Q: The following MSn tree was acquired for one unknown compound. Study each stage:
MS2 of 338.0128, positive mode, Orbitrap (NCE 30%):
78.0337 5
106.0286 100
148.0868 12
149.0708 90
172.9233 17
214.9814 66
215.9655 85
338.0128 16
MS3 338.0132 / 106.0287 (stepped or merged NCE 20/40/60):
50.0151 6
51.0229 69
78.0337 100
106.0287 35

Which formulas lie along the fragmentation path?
C13H13BrN3O3+, minus C7H9BrN2O2 gives C6H4NO+
Question: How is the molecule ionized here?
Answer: [M+H]+
Question: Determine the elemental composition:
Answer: C13H12BrN3O3
Question: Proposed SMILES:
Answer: O=C(NCCNC(=O)c1ccc(Br)o1)c1cccnc1
Question: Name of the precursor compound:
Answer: N-(2-{[(5-bromofuran-2-yl)carbonyl]amino}ethyl)pyridine-3-carboxamide
